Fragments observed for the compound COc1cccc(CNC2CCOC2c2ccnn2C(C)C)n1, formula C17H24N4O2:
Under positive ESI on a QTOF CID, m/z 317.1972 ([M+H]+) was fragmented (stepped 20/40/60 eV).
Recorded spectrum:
m/e Relative Annotation
299.1876 1.000 C17H23N4O+
287.1879 0.881 C16H23N4O+
122.0618 0.467 C7H8NO+
179.1188 0.431 C10H15N2O+
81.0458 0.394 C4H5N2+
134.0720 0.353 C7H8N3+
245.1408 0.297 C13H17N4O+
